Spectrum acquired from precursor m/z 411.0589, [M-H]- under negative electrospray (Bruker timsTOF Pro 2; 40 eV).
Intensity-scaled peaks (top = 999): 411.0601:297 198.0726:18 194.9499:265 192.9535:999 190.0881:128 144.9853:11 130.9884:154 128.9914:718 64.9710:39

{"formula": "C18H18ClFN2O4S", "smiles": "O=C(c1ccc(CNS(=O)(=O)c2ccc(F)c(Cl)c2)cc1)N1CCOCC1"}
